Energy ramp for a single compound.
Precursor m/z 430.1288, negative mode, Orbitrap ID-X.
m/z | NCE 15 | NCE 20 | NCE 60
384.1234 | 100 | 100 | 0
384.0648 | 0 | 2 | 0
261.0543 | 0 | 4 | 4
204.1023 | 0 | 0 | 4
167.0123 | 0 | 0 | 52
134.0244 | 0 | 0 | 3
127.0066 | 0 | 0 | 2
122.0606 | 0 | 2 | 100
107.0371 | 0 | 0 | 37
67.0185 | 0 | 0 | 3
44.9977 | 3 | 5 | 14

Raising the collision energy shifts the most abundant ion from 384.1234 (C19H19ClN5O2-) to 122.0606 (C7H8NO-).
- Which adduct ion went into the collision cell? [M+HCOO]-
- Assign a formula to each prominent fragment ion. 384.1234 C19H19ClN5O2-; 122.0606 C7H8NO-
- Give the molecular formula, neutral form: C19H20ClN5O2
- In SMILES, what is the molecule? COc1cccc(NC(=O)C2CCN(c3nnc4c(Cl)cccn34)CC2)c1
- Compound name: 1-{8-CHLORO-[1,2,4]TRIAZOLO[4,3-A]PYRIDIN-3-YL}-N-(3-METHOXYPHENYL)PIPERIDINE-4-CARBOXAMIDE
